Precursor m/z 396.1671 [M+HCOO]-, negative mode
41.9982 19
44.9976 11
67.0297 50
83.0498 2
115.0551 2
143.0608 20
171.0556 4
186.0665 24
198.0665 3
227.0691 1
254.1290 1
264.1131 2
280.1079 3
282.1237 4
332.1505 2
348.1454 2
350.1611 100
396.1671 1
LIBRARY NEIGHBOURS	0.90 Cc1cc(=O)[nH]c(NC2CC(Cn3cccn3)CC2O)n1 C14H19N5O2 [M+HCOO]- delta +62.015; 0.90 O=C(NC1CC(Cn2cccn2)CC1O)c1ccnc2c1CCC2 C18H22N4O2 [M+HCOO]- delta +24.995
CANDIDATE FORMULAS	C11H25N7O4S (+0.1 ppm), C14H22ClN9 (+0.6 ppm), C19H21N5O2 (-1.8 ppm); 20 CHNOPSFCl formulas within 5 ppm
FORMULA	C19H21N5O2
FRAGMENTS	350.1611 C19H20N5O2-, 186.0665 C10H8N3O-, 143.0608 C9H7N2-, 67.0297 C3H3N2-, 41.9982 CNO-
NEUTRAL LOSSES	CH2O2 (formic acid from the adduct) to 350.1611
DIAGNOSTIC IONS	41.9982 = cyanate
NAME	rac-N-[(1R,2R)-2-hydroxy-4-[(1H-pyrazol-1-yl)methyl]cyclopentyl]-3-(1H-pyrazol-3-yl)benzamide
SMILES	O=C(NC1CC(Cn2cccn2)CC1O)c1cccc(-c2ccn[nH]2)c1
INSTRUMENT	Orbitrap ID-X, MSn scans merged into one pseudo-MS2
COLLISION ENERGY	merged NCE 15/20/40/60
